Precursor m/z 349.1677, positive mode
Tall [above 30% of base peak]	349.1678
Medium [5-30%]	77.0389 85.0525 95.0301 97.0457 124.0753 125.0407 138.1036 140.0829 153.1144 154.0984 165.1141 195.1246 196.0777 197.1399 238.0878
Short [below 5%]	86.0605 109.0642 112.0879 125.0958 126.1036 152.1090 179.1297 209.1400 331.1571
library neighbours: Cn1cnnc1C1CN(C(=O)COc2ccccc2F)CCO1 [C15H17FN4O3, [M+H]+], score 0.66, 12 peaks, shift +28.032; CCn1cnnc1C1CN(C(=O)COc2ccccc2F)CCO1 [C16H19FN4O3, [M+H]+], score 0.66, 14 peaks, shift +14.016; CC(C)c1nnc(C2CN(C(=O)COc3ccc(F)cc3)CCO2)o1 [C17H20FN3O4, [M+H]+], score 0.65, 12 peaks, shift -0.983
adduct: [M+H]+
formula: C17H21FN4O3
fragments: 196.0777 C10H11FNO2+, 125.0407 C7H6FO+, 97.0457 C6H6F+
smiles: c1ccc(OCC(=O)N2CCOC(c3nc(CCC)n[nH]3)C2)c(F)c1
instrument: Bruker timsTOF Pro 2
collision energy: stepped 20/40/60 eV
ccs: 176.2
